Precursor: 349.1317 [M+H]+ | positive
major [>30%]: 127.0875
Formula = C16H17FN4O4
Fragments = 127.0875 C6H11N2O+
Smiles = O=C(NCCCN1CCOC1=O)c1nn(-c2ccccc2F)cc1O
Name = 1-(2-fluorophenyl)-4-hydroxy-N-[3-(2-oxo-1,3-oxazolidin-3-yl)propyl]-1H-pyrazole-3-carboxamide
Instrument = Bruker timsTOF Pro 2
Collision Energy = 20 eV
Ccs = 243.5
